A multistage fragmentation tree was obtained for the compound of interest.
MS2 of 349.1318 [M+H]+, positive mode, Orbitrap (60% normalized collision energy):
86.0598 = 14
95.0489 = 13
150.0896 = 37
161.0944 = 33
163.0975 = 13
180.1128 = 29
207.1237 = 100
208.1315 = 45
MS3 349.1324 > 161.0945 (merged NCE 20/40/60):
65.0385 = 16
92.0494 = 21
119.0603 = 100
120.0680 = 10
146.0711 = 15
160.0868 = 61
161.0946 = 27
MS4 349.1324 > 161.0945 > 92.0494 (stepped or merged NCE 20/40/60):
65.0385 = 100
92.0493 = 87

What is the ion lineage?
C16H21N4O3S+ -(C7H10NO3S)-> C9H11N3+ -(C3H5N2)-> C6H6N+
FORMULA	C16H20N4O3S
SMILES	Cc1cc(N2CCOCC2)nc(CNS(=O)(=O)c2ccccc2)n1
